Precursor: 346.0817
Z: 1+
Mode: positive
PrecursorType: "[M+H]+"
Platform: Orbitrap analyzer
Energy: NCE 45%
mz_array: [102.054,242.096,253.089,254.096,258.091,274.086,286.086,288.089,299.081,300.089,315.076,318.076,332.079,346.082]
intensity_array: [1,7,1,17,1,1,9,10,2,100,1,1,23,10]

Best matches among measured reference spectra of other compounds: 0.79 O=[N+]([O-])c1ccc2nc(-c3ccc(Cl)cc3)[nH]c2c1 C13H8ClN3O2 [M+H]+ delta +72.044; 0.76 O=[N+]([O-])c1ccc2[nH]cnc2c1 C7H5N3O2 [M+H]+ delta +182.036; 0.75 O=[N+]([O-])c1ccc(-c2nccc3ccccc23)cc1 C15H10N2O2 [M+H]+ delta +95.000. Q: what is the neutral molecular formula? C19H11N3O4. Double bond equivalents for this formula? 16. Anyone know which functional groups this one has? nitro; benzene ring; pyridine. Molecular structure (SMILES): O=[N+]([O-])c1ccc2c(c1)nc(-c1ccccc1)c1cc([N+](=O)[O-])ccc12.
